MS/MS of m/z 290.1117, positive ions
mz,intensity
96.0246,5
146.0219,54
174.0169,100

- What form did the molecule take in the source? [M+H]+
- Neutral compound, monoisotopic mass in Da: 289.1038
- Possible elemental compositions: C12H14F3N3O2 (+2.1 ppm), C15H13F2N3O (+6.1 ppm), C7H21ClN5O3P (-9.1 ppm); 27 CHNOPSFCl formulas within 10 ppm
- Best-fit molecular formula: C12H14F3N3O2
- Write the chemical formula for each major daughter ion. 174.0169 C7H3F3NO+, 146.0219 C6H3F3N+
- Translate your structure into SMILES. CC(C)NC(=O)CNC(=O)c1cccnc1C(F)(F)F
- Instrument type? Bruker timsTOF Pro 2
- Which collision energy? 40 eV
- CCS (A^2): 160.1
